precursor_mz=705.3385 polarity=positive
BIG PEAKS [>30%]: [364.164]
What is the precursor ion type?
[2M+Na]+
What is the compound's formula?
C19H23N3O3
Exercise: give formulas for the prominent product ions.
364.164 C19H23N3NaO3+
Instrument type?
Bruker timsTOF Pro 2
Energy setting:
40 eV
CCS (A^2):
269.7
